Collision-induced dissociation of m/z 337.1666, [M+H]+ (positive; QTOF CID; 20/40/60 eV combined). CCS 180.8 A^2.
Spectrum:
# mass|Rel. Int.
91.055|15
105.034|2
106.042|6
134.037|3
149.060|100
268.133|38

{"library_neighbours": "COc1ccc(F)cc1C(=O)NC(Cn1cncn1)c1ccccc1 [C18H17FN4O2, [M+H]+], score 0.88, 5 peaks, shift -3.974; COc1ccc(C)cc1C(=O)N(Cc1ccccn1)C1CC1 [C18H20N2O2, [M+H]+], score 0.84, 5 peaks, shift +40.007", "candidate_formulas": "C12H25F4N2O2P (+1.0 ppm), C19H20N4O2 (+2.1 ppm), C17H19F3N4 (+9.3 ppm), C16H21F5N2 (-9.4 ppm); 44 CHNOPSFCl formulas within 10 ppm", "formula": "C19H20N4O2", "diagnostic_ions": "105.034 = benzoyl, 91.055 = benzyl/tropylium", "rdbe": "12", "smiles": "COc1ccc(C)cc1C(=O)NC(Cn1cncn1)c1ccccc1"}
